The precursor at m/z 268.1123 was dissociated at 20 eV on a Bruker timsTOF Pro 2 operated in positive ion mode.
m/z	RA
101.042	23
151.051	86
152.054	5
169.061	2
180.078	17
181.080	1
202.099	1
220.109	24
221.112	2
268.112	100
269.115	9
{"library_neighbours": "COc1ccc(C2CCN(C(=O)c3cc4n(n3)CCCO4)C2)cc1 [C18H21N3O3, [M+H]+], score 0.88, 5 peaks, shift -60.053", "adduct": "[M+H]+", "formula": "C12H17N3O2S", "smiles": "c12nc(C(=O)N3CCC(SC)C3)cn1CCOC2", "name": "1-{5H,6H,8H-imidazo[2,1-c][1,4]oxazine-2-carbonyl}-3-(methylsulfanyl)pyrrolidine"}
